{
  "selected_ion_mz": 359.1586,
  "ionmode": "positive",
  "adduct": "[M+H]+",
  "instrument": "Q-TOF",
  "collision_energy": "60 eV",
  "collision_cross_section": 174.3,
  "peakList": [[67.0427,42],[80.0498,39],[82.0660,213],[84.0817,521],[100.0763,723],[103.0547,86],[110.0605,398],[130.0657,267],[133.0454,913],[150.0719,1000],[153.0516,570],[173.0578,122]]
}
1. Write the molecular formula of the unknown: C17H21F3N2O3
2. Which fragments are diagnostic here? 84.0817 = tetrahydropyridinium (piperidine type)
3. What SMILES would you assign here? CC(=O)N1CCCC(O)(C(=O)NCCc2ccccc2C(F)(F)F)C1
